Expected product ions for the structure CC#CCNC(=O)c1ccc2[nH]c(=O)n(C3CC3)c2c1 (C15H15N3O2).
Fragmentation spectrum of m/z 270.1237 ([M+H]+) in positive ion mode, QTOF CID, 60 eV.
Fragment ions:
130.053 100
104.037 48
130.065 44
132.032 34
105.045 30
118.065 29
103.054 26
77.039 25
91.054 22
128.050 22
117.058 20
158.048 19
119.062 18
77.026 17
92.051 15
